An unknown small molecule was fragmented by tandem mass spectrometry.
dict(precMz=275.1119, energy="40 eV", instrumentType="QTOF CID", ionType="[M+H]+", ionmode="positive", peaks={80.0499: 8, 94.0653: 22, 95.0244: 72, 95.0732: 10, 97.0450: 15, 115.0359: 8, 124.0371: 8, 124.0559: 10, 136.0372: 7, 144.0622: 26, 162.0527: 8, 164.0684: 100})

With [M+H]+ as the ion type, we get M = 275.1119 - 1.0073 = 274.1046.
Candidates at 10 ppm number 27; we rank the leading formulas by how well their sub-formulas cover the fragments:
C11H13F3N4O +1.7 ppm, 100%
C9H10N10O +2.6 ppm, 92%
C13H14N4O3 -7.2 ppm, 83%
C8H14N6O5 +7.5 ppm, 83%
C9H18N6S2 +4.3 ppm, 80%
A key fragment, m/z 124.0559, matches C7H7FN+ derived from C11H13F3N4O and has no counterpart in C9H10N10O.
Best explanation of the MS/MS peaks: C11H13F3N4O (+1.7 ppm, RDBE 6).
Sub-formulas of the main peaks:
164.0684 C7H9F3N+, loss of C4H5N3O
162.0527 C7H7F3N+, loss of C4H7N3O
144.0622 C7H8F2N+, loss of C4H6FN3O
124.0559 C7H7FN+, loss of C4H7F2N3O
124.0371 C4H5F3N+, loss of C7H9N3O
115.0359 C6H5F2+, loss of C5H9FN4O
95.0244 C4H3N2O+, loss of C7H11F3N2
94.0653 C6H8N+, loss of C5H6F3N3O
80.0499 C5H6N+, loss of C6H8F3N3O
The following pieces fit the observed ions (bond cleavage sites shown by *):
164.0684 *CC12CNCC1(C(F)(F)F)C2
162.0527 *CC12CNCC1(C(F)(F)F)C2
95.0244 *C(=O)c1ccn[nH]1
94.0653 *CC12CNCC1(*)C2
Result: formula C11H13F3N4O, SMILES O=C(NCC12CNCC1(C(F)(F)F)C2)c1ccn[nH]1
